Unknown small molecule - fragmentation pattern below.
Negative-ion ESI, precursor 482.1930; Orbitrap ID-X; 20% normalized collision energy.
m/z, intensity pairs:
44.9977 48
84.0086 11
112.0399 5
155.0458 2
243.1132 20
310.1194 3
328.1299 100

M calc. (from [M+HCOO]-): 482.1930 - 44.9982 = 437.1948 Da
Only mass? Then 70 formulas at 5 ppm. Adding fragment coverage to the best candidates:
C14H25F2N9O5 +0.3 ppm, 100%
C24H27N3O5 -0.6 ppm, 100%
C16H31N5O7S +0.9 ppm, 100%
Result: C24H27N3O5 (-0.6 ppm, RDBE 13). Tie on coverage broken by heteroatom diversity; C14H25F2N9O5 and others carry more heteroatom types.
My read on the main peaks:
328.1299 C17H18N3O4-, loss of C8H10O3
310.1194 C17H16N3O3-, loss of C8H12O4
243.1132 C14H15N2O2-, loss of C11H13NO5
112.0399 C5H6NO2-, loss of C20H22N2O5
84.0086 C3H2NO2-, loss of C22H26N2O5
44.9977 CHO2-, loss of C24H27N3O5
Fragment-to-structure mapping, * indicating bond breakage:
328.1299 *C(=O)N1CC(O)CC1C(=O)NCC(=O)N1CCc2ccccc2C1
310.1194 *C(=O)N1CC(*)CC1C(=O)NCC(=O)N1CCc2ccccc2C1
243.1132 *CC(*)C(=O)NCC(=O)N1CCc2ccccc2C1
84.0086 *C(=O)CNC(*)=O
Record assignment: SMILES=O=C(NCC(=O)N1CCc2ccccc2C1)C1CC(O)CN1C(=O)OCc1ccccc1; formula=C24H27N3O5
